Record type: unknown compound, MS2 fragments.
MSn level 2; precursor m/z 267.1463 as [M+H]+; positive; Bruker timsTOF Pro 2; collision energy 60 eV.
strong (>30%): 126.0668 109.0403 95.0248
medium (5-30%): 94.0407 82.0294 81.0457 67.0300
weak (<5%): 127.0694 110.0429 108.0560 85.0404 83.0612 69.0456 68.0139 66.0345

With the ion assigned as [M+H]+, the free molecule has mass 267.1463 - 1.0073 = 266.1390.
The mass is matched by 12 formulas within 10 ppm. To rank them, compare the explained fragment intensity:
C12H18N4O3 +4.3 ppm, 99%
C9H19FN4O4 0.0 ppm, 98%
C7H16F2N8O -9.4 ppm, 43%
Selected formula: C12H18N4O3 (error +4.3 ppm, RDBE 6).
How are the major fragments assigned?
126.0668 C5H8N3O+, loss of C7H11NO2
109.0403 C5H5N2O+, loss of C7H14N2O2
108.0560 C5H6N3+, loss of C7H13NO3
95.0248 C4H3N2O+, loss of C8H16N2O2
94.0407 C4H4N3+, loss of C8H15NO3
83.0612 C4H7N2+, loss of C8H12N2O3
82.0294 C4H4NO+, loss of C8H15N3O2
81.0457 C4H5N2+, loss of C8H14N2O3
67.0300 C3H3N2+, loss of C9H16N2O3
Q: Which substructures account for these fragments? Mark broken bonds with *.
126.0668 *Nc1ccnc(OC)n1
109.0403 *c1ccnc(OC)n1
95.0248 *Oc1nccc(*)n1
94.0407 *Nc1ccnc(*)n1
Assigned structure COc1nccc(NC(=O)NCC2CCOCC2)n1; molecular formula C12H18N4O3.
